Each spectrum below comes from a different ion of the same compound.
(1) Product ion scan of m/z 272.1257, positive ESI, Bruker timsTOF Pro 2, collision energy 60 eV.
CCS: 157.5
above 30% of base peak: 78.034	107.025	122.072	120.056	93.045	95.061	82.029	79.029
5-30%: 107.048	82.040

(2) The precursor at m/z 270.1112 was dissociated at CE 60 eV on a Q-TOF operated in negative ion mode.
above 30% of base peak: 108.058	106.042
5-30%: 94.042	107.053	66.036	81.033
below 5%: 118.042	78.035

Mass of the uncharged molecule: 271.1184 from 272.1257 as [M+H]+; 271.1185 from 270.1112 as [M-H]-.
FORMULA	C12H13N7O
FRAGMENTS	from the [M-H]- precursor, 118.042 C6H4N3-, 108.058 C5H6N3-, 106.042 C5H4N3-, 94.042 C4H4N3-, 66.036 C4H4N-
SMILES	Cc1noc2ncnc(N3CCCC3c3ncn[nH]3)c12
NAME	5-[(2S)-1-{3-methyl-[1,2]oxazolo[5,4-d]pyrimidin-4-yl}pyrrolidin-2-yl]-1H-1,2,4-triazole
